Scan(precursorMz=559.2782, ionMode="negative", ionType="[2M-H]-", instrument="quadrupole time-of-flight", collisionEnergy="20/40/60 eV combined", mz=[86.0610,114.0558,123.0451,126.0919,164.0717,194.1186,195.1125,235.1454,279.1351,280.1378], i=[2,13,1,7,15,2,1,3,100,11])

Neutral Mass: 280.1423
Formula: C14H20N2O4
Precursor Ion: C28H39N4O8-
Smiles: OC(=O)CN(C(=O)C(C)Cc1c(C)noc1C)C1CC1
